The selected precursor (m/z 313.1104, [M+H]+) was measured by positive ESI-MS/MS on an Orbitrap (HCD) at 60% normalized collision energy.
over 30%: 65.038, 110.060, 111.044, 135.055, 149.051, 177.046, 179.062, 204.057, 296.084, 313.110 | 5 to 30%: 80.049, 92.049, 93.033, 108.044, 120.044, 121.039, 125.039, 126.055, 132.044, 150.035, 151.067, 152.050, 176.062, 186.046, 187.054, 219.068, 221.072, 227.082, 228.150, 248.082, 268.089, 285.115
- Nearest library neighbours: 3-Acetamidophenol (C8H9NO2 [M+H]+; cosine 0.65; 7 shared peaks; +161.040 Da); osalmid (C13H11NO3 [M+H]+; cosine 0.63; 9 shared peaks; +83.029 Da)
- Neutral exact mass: 312.1023
- MolecularFormula: C16H13FN4O2
- Can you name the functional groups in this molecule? phenol, aniline nitrogen, benzene ring, pyrimidine, aryl fluoride
- Top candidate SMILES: Oc1cccc(Nc2ncc(F)c(Nc3cccc(O)c3)n2)c1
